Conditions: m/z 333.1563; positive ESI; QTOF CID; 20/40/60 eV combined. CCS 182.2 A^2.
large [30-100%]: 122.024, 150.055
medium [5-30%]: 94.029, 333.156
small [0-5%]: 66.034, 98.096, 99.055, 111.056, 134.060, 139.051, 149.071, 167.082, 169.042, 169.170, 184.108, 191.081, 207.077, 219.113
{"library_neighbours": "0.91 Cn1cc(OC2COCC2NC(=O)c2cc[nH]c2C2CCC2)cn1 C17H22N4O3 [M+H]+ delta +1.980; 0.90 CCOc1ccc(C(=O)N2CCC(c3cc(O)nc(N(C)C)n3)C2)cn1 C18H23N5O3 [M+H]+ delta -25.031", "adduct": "[M+H]+", "formula": "C16H20N4O4", "fragments": "167.082 C8H11N2O2+; 150.055 C8H8NO2+; 122.024 C6H4NO2+; 99.055 C4H7N2O+; 94.029 C5H4NO+", "groups": "amide, pyridine, pyrazole", "smiles": "CCOc1ccc(C(=O)NC2COCC2Oc2cnn(C)c2)cn1"}
